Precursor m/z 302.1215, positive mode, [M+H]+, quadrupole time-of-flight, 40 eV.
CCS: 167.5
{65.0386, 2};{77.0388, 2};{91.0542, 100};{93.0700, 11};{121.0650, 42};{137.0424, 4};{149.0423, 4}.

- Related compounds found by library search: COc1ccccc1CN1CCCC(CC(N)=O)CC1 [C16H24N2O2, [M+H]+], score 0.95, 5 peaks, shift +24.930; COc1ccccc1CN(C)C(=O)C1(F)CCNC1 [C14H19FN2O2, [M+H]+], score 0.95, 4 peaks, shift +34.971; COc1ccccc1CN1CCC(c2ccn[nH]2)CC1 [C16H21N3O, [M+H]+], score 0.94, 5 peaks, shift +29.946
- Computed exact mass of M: 301.1136
- Neutral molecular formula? C17H19NO2S
- Which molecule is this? N-(2-methoxybenzyl)-2-[(4-methylphenyl)sulfanyl]acetamide
- Tentative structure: COc1ccccc1CNC(=O)CSc1ccc(C)cc1
